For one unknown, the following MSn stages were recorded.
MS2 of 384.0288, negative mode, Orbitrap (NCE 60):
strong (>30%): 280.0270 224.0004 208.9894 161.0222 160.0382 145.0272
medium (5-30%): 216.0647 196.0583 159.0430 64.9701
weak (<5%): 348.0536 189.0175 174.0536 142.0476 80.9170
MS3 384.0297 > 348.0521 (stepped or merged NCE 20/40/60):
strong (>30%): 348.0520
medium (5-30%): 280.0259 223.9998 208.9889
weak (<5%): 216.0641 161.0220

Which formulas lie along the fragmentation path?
C14H14ClF3NO4S- -(ClH)-> C14H13F3NO4S-
{"adduct": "[M+Cl]-", "formula": "C14H14F3NO4S", "smiles": "CC(O)(CNS(=O)(=O)c1ccc(C(F)(F)F)cc1)c1ccco1"}
